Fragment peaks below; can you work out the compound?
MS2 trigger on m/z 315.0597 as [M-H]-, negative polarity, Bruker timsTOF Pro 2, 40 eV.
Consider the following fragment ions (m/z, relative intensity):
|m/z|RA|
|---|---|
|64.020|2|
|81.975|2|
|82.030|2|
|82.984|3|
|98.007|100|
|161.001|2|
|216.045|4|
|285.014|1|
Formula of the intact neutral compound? C11H16N4O3S2
Present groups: sulfonamide, thiazole
Name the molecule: 3-amino-5-methyl-N-[2-(5-methyl-1,3-thiazol-2-yl)propan-2-yl]-1,2-oxazole-4-sulfonamide
Canonical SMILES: Cc1cnc(C(C)(C)NS(=O)(=O)c2c(N)noc2C)s1
